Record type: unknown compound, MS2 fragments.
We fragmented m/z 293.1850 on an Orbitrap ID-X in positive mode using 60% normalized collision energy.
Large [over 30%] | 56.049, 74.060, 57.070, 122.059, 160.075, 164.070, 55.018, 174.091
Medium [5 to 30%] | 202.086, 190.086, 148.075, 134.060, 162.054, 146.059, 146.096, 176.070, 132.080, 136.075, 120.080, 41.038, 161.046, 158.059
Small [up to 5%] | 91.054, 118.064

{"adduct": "[M+H]+", "formula": "C16H24N2O3", "smiles": "CC(C)(C)NCC(O)COc1cccc2c1CCC(=O)N2", "name": "Carteolol"}
